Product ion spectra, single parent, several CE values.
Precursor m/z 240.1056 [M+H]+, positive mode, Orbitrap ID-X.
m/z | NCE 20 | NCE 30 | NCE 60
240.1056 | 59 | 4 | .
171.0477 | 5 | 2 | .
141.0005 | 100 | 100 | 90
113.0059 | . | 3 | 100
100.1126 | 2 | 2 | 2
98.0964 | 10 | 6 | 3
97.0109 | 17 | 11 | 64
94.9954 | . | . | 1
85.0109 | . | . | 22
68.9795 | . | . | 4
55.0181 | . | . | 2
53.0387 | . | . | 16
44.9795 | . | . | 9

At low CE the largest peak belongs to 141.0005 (C6H5O2S+); by high CE, 113.0059 (C5H5OS+) is largest.
Question: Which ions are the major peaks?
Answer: 141.0005 C6H5O2S+; 113.0059 C5H5OS+; 98.0964 C6H12N+; 97.0109 C5H5S+; 85.0109 C4H5S+; 53.0387 C4H5+
Question: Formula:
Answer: C12H17NO2S
Question: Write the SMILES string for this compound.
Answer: CC1CCCN(Cc2ccc(C(=O)O)s2)C1
